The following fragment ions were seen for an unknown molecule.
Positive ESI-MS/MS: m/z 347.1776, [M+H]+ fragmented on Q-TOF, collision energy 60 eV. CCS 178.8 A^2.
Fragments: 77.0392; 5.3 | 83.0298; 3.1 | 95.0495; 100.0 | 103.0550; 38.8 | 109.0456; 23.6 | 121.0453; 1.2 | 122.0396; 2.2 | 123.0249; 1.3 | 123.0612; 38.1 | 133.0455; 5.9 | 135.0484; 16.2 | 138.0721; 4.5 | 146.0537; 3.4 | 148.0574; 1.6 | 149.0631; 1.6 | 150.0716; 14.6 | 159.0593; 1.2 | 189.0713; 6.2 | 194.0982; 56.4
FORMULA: C19H23FN2O3
SMILES: Cc1ccc(CN(C)C(=O)C(c2cccc(F)c2)N2CCOCC2)o1
